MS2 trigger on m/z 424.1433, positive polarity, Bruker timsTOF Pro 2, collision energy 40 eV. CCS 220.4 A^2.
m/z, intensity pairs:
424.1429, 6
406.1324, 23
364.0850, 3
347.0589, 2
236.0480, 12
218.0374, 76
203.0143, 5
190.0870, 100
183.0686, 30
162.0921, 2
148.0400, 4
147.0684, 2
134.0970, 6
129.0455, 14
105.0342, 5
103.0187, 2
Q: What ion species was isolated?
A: [M+H]+
Q: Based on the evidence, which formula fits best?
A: C23H22ClN3O3
Q: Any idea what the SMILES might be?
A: COc1ccc(-c2ccc(NC(=O)c3ccc(C(=O)NC(C)C)cc3)nc2)cc1Cl
